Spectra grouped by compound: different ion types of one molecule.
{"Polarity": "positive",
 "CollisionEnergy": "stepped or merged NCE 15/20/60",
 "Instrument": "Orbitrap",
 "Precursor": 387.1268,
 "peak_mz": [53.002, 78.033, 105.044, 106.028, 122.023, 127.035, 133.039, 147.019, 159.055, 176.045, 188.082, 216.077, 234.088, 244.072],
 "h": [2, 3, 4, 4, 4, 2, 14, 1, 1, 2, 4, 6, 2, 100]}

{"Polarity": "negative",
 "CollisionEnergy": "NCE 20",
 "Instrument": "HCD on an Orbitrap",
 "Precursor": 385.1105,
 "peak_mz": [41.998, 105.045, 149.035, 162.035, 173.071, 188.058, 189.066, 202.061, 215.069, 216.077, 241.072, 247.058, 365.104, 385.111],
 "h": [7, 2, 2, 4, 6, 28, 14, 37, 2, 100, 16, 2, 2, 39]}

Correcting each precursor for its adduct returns 386.1195 from 387.1268 as [M+H]+, 386.1178 from 385.1105 as [M-H]-.
formula	C19H16F2N4O3
fragments	from the [M+H]+ precursor, 244.072 C12H10N3O3+; 216.077 C11H10N3O2+; 188.082 C10H10N3O+; 133.039 C7H5N2O+; 106.028 C6H4NO+
smiles	O=C(Cn1cc(-c2nc(C3CC3)no2)ccc1=O)NCc1ccc(F)cc1F
